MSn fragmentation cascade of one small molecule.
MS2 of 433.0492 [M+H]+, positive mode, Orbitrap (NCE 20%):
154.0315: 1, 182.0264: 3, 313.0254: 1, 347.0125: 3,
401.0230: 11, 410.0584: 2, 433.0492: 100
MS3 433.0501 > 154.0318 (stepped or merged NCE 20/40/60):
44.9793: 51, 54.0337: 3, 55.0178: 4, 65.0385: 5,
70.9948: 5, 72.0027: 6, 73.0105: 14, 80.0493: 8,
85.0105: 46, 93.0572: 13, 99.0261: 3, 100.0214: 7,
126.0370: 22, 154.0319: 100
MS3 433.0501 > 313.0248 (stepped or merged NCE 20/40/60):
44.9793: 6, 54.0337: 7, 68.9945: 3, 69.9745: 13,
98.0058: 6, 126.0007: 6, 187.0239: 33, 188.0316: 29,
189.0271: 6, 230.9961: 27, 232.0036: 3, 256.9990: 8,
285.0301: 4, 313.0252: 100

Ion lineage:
C17H16F3N2O4S2+ -(C4H8O2S)-> C13H8F3N2O2S+
{"formula": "C17H15F3N2O4S2", "smiles": "COC(=O)C(C)Sc1nc2c(c(=O)n1-c1ccc(OC(F)(F)F)cc1)SCC2"}
